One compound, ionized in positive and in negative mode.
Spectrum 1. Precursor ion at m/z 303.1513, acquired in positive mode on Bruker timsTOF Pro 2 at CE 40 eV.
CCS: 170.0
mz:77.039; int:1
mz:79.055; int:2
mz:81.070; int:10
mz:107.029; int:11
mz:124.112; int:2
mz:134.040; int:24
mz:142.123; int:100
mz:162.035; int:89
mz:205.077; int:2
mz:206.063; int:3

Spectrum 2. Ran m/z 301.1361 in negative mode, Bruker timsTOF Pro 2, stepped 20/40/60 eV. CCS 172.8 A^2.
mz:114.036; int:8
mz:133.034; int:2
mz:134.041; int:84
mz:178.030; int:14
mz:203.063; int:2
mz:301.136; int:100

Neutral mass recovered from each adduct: 302.1440 from 303.1513 as [M+H]+, 302.1434 from 301.1361 as [M-H]-.
1. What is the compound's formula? C17H19FN2O2
2. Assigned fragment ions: from the [M-H]- precursor, 134.041 C8H5FN-
3. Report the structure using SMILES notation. O=C(c1cc2c(F)cccc2[nH]1)N1CCOC2CCCCC21
